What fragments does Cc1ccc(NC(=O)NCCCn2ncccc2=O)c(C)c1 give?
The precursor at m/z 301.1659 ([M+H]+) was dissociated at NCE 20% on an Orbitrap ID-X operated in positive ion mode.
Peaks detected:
180.0765 ... 100 (C8H10N3O2+); 122.0960 ... 60 (C8H12N+); 137.0706 ... 36 (C7H9N2O+); 154.0972 ... 7 (C7H12N3O+)
